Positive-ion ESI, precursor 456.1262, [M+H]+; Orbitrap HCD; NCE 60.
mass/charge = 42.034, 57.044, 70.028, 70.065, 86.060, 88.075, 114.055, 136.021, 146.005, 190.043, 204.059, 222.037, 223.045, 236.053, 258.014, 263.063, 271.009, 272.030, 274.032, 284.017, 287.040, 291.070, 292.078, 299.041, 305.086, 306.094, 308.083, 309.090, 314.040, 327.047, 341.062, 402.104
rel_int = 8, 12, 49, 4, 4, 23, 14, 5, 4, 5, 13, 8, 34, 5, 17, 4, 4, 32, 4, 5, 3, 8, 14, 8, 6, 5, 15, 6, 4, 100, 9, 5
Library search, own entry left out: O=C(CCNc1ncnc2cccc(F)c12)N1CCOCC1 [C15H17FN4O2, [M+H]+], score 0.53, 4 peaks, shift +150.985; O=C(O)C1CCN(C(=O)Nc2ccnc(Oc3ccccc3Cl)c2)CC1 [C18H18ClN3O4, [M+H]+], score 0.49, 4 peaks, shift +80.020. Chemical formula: C22H22ClN5O2S. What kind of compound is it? Organoheterocyclic compounds > Thienodiazepines. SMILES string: Cc1nnc2n1-c1sc(CCC(=O)N3CCOCC3)cc1C(c1ccccc1Cl)=NC2. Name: Apafant.
